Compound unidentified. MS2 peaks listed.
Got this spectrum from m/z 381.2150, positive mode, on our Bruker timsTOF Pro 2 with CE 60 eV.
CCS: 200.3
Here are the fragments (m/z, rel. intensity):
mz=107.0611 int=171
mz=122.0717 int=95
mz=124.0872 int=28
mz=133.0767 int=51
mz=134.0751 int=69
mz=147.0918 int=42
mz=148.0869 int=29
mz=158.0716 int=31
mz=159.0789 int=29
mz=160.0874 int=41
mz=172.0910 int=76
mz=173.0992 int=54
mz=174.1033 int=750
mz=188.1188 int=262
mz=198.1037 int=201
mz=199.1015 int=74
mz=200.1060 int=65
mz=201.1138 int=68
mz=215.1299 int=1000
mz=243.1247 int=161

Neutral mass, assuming [M+H]+: 381.2150 - 1.0073 = 380.2077 Da.
52 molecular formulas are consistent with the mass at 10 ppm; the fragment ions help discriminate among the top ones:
C19H24N8O +1.1 ppm, 100%
C16H25FN8O2 -1.9 ppm, 100%
C17H29N6O2P -3.3 ppm, 100%
C23H28N2O3 -6.0 ppm, 95%
C16H28N8OS -7.8 ppm, 100%
Tied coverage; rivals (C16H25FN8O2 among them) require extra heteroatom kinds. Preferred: C19H24N8O, +1.1 ppm, RDBE 12.
MS2 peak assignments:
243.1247 C13H15N4O+, loss of C6H10N4
215.1299 C12H15N4+, loss of C7H10N4O
198.1037 C12H12N3+, loss of C7H13N5O
188.1188 C11H14N3+, loss of C8H11N5O
174.1033 C10H12N3+, loss of C9H13N5O
122.0717 C6H8N3+, loss of C13H17N5O
107.0611 C6H7N2+, loss of C13H18N6O
We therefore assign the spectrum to c1(C)cc(C)nc(-n2nc(C)c(CC(=O)NC3(c4nnc[nH]4)CCC3)c2C)n1, a compound of formula C19H24N8O.
